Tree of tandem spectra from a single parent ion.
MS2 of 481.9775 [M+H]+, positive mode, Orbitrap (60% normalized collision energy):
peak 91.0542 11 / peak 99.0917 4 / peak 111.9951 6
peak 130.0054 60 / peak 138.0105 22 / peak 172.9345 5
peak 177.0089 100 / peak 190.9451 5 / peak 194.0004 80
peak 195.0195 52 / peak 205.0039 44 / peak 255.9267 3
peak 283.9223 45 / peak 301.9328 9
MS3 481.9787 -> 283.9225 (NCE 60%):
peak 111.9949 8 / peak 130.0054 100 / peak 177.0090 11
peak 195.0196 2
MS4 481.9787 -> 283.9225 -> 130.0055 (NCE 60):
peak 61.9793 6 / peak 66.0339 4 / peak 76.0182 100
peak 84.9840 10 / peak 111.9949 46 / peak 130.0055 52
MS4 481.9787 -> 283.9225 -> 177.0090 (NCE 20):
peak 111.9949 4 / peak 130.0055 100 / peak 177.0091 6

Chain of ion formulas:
C18H15BrCl2N5O2+ -(C9H11ClN2O)-> C9H4BrClN3O+ -(CBrO)-> C8H4ClN3+
Formula: C18H14BrCl2N5O2
Class: Pyrazolylpyridines
Smiles: CNC(=O)c1cc(Cl)cc(C)c1NC(=O)c1cc(Br)nn1-c1ncccc1Cl
Name: Chlorantraniliprole
